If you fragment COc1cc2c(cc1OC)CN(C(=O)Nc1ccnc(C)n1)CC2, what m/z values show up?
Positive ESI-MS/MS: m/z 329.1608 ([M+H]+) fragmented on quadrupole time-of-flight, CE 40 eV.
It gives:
136.0515:100[C6H6N3O+] 165.0919:23[C10H13O2+] 176.0716:33[C10H10NO2+] 189.0792:57 190.0506:24[C10H8NO3+] 204.0667:20[C11H10NO3+] 205.0741:67 220.0979:32[C12H14NO3+]
Collision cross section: 188.7
